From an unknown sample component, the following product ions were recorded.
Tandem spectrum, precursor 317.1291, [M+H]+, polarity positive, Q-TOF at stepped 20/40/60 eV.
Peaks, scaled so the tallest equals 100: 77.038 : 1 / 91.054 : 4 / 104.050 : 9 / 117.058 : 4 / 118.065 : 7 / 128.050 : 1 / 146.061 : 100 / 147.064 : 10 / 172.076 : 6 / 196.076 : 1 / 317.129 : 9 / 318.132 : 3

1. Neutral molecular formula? C20H16N2O2
2. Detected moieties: benzene ring, pyridine
3. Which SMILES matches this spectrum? Cc1oc(-c2ccccc2)nc1COc1ccc2ncccc2c1
4. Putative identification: 6-[(5-methyl-2-phenyl-1,3-oxazol-4-yl)methoxy]quinoline
